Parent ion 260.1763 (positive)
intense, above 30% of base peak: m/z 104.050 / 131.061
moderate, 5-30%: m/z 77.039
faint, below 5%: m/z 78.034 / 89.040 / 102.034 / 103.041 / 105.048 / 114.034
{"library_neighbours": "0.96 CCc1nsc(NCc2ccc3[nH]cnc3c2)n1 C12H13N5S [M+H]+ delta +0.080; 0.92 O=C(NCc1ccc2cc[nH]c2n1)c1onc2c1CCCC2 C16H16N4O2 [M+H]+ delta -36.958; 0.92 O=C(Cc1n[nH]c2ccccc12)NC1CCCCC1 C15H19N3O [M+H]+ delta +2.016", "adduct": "[M+H]+", "candidate_formulas": "C15H21N3O (+2.2 ppm), C12H22FN3O2 (-2.2 ppm), C14H26ClNO (-4.9 ppm), C10H21F4N3 (+7.2 ppm), C8H18FN9 (+8.1 ppm); 6 CHNOPSFCl formulas within 10 ppm", "formula": "C15H21N3O", "precursor_ion": "C15H22N3O+", "fragments": "131.061 C8H7N2+; 77.039 C6H5+", "smiles": "OCC1CCC(NCc2ccc3[nH]cnc3c2)CC1", "instrument": "Bruker timsTOF Pro 2", "collision_energy": "60 eV", "ccs": "169.9"}
